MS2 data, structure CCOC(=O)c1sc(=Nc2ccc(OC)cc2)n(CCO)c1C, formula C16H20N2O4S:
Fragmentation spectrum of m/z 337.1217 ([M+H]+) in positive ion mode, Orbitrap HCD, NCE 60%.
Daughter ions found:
  45.0334 (0.09) C2H5O+
  86.0598 (0.09)
  88.0213 (0.12)
  114.0370 (0.10)
  122.0598 (0.10)
  129.0115 (0.10)
  129.9955 (0.16)
  130.0319 (0.08)
  134.0599 (0.07)
  142.0497 (0.08)
  157.0064 (0.14)
  176.0377 (0.08)
  221.0377 (0.08)
  221.0745 (0.09) C11H13N2OS+
  247.0535 (0.14) C12H11N2O2S+
  249.0328 (0.30)
  250.0405 (0.22)
  264.0564 (0.14) C12H12N2O3S+
  265.0641 (1.00) C12H13N2O3S+
  309.0906 (0.16) C14H17N2O4S+
